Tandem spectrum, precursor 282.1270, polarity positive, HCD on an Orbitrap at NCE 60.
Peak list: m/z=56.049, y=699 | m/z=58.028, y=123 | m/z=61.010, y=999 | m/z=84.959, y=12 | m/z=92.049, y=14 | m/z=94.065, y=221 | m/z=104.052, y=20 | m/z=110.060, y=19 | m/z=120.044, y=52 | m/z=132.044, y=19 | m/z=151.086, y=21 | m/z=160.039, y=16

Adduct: [M+H]+
Formula: C13H19N3O2S
Groups: amide; primary amine; thioether; benzene ring
Smiles: CNC(=O)c1cccc(NC(=O)C(N)CCSC)c1
